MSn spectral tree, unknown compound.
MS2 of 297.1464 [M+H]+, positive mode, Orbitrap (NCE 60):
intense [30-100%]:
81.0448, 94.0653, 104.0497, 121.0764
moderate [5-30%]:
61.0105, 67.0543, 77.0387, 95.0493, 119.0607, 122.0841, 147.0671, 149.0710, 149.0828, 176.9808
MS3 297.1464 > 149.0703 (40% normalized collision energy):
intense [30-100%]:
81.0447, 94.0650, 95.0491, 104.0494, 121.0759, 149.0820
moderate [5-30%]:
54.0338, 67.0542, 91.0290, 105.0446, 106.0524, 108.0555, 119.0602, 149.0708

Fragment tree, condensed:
C15H17N6O+ -(C7H8N4)-> C8H9N2O+
- Empirical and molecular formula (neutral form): C15H16N6O
- Molecule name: N-{3-methyl-1H-pyrazolo[3,4-b]pyridin-5-yl}-5H,6H,7H,8H-imidazo[1,5-a]pyridine-7-carboxamide
- Structure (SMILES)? C(=O)(Nc1cnc2n[nH]c(C)c2c1)C1CCn2cncc2C1
